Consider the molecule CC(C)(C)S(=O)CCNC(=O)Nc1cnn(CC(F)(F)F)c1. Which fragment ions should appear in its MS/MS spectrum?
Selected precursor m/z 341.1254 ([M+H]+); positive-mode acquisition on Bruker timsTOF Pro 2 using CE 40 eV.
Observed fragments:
strong (>30%): 77.006 223.018 192.039
medium (5-30%): 166.059 209.065 235.080 164.044 94.032
weak (<5%): 79.002 144.032 139.048 145.040 110.021 76.021
CCS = 176.3
